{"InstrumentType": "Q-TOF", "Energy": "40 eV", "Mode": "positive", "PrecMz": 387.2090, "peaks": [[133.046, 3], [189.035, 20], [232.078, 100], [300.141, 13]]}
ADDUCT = [M+H]+
FORMULA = C22H27FN2O3
FRAGMENTS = 300.141 C18H19FNO2+; 232.078 C13H11FNO2+; 189.035 C11H6FO2+
GROUPS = amide; tertiary amine; benzene ring; morpholine; furan; aryl fluoride
SMILES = O=C(c1ccc(-c2ccc(F)cc2)o1)N(CCN1CCOCC1)C1CCCC1
